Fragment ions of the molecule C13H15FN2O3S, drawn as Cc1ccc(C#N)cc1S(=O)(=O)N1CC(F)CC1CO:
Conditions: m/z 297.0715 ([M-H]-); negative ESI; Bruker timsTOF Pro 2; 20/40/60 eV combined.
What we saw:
```text
picco 116.051: 43 = C8H6N-
picco 131.037: 4
picco 132.046: 100
picco 134.006: 6 = C7H4NS-
picco 180.013: 35 = C5H7FNO3S-
```
CCS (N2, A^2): 158.9
